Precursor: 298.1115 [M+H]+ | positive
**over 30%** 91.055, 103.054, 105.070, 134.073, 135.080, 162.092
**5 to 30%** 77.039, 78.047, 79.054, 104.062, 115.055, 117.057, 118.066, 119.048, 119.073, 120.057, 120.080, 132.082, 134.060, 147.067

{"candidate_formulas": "C14H17ClFN3O (-0.7 ppm), C14H19NO4S (+2.5 ppm), C16H21Cl2N (-3.0 ppm), C10H18F2N3O3P (-3.9 ppm), C7H14ClF2N9 (+4.5 ppm); 30 CHNOPSFCl formulas within 10 ppm", "formula": "C14H19NO4S", "fragments": "135.080 C9H11O+, 105.070 C8H9+, 91.055 C7H7+", "diagnostic_ions": "91.055 = benzyl/tropylium; 77.039 = phenyl", "rdbe": "6", "smiles": "COc1ccc2c(c1)CN(S(=O)(=O)C1CCOC1)CC2", "instrument": "Bruker timsTOF Pro 2", "collision_energy": "60 eV", "ccs": "163.4"}
